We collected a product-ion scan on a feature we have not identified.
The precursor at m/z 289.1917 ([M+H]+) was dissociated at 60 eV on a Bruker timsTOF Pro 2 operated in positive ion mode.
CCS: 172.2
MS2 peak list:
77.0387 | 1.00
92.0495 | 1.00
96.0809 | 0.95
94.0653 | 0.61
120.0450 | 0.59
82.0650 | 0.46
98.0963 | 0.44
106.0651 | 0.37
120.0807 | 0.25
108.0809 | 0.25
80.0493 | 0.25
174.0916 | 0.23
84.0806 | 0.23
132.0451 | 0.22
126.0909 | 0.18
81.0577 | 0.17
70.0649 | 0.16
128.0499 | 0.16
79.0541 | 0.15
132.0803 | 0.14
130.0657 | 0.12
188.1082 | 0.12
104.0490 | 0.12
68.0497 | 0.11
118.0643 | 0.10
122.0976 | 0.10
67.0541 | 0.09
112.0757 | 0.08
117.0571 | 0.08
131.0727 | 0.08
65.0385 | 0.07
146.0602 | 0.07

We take [M+H]+, so the intact neutral weighs 289.1917 - 1.0073 = 288.1844 Da.
The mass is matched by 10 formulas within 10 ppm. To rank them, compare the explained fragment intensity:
C17H24N2O2 +2.2 ppm, 100%
C10H21FN8O +7.6 ppm, 83%
C10H24N8S -0.1 ppm, 81%
C12H25ClN6 +5.2 ppm, 62%
C14H25FN2O3 -1.7 ppm, 52%
The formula C17H24N2O2 best accounts for the observed fragments, at +2.2 ppm and RDBE 7.
Working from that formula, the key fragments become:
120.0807 C8H10N+, loss of C9H15NO2
120.0450 C7H6NO+, loss of C10H19NO
106.0651 C7H8N+, loss of C10H17NO2
98.0963 C6H12N+, loss of C11H13NO2
96.0809 C6H10N+, loss of C11H15NO2
94.0653 C6H8N+, loss of C11H17NO2
92.0495 C6H6N+, loss of C11H19NO2
82.0650 C5H8N+, loss of C12H17NO2
77.0387 C6H5+, loss of C11H20N2O2; phenyl
Fragment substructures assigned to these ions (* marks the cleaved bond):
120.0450 *C(=O)Nc1ccccc1
98.0963 *CN1CCC(*)CC1
96.0809 *CN1CCC(*)CC1
94.0653 *Nc1ccccc1
Structure: CC1(CN2CCC(C(=O)Nc3ccccc3)CC2)COC1 (C17H24N2O2).
